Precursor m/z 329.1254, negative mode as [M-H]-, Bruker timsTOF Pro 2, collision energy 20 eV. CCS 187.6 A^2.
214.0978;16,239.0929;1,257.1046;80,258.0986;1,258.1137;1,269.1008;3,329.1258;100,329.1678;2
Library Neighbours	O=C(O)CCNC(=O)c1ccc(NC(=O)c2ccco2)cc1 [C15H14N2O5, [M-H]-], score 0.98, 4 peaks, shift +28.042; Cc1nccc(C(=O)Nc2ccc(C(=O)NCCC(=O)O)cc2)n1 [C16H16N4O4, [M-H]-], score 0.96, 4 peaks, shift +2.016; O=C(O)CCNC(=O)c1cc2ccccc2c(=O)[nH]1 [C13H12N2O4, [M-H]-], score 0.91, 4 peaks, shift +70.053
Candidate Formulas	C16H18N4O4 (-0.4 ppm), C10H24Cl2N6O2 (-3.3 ppm), C17H19FN4S (+3.7 ppm), C13H24F2O5S (+4.3 ppm), C14H15FN8O (-7.9 ppm); 56 CHNOPSFCl formulas within 10 ppm
Formula	C16H18N4O4
Precursor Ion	C16H17N4O4-
Groups	carboxylic acid; amide; benzene ring; pyrazole
Smiles	Cc1nn(C)cc1C(=O)Nc1ccc(C(=O)NCCC(=O)O)cc1
